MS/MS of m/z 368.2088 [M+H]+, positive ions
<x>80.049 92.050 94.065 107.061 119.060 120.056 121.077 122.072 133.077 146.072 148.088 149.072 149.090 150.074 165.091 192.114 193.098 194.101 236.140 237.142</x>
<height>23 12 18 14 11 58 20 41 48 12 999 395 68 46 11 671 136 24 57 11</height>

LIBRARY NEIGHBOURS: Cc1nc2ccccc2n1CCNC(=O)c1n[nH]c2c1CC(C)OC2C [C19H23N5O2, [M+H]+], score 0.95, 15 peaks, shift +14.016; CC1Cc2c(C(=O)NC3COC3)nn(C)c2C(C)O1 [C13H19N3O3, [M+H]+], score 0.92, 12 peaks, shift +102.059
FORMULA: C20H25N5O2
PRECURSOR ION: C20H26N5O2+
FRAGMENTS: 236.140 C12H18N3O2+, 193.098 C10H13N2O2+, 192.114 C10H14N3O+, 149.072 C8H9N2O+, 148.088 C8H10N3+, 133.077 C8H9N2+, 122.072 C6H8N3+, 120.056 C6H6N3+
RDBE: 11
SMILES: Cc1nc2ccccc2n1CCNC(=O)c1nn(C)c2c1CC(C)OC2C
INSTRUMENT: Bruker timsTOF Pro 2
COLLISION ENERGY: 60 eV
CCS: 187.0
